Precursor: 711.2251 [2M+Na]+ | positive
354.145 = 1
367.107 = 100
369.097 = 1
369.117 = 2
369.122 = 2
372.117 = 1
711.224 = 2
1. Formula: C16H19F3N2OS
2. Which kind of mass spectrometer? Bruker timsTOF Pro 2
3. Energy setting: 20 eV
4. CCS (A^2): 256.3
